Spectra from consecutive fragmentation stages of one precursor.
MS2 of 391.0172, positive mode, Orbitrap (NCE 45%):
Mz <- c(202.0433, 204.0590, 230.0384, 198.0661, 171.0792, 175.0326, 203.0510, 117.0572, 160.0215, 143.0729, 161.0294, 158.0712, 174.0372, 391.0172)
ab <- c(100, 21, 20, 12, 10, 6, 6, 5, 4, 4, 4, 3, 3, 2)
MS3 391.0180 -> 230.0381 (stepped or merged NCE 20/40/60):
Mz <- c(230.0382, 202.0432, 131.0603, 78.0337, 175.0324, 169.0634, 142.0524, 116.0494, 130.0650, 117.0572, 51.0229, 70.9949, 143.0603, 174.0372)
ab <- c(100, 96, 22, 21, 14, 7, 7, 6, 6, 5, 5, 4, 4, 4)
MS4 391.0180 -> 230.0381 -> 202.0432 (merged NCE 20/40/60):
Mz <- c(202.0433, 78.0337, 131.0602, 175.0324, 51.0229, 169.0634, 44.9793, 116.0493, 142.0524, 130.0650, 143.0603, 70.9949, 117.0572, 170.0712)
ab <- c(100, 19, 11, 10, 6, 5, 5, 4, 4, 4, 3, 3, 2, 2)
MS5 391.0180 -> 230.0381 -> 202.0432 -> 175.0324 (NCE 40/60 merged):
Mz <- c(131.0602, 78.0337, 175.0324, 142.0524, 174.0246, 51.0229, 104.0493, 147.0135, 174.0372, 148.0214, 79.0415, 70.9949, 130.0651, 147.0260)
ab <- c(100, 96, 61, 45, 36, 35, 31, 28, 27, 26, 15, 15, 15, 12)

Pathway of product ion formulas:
C17H13Cl2N4OS+ -(C6H5Cl2N)-> C11H8N3OS+ -(CO)-> C10H8N3S+ -(CHN)-> C9H7N2S+
{"adduct": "[M+H]+", "formula": "C17H12Cl2N4OS", "smiles": "O=C(CSc1ccc(-c2cccnc2)nn1)Nc1cc(Cl)ccc1Cl"}
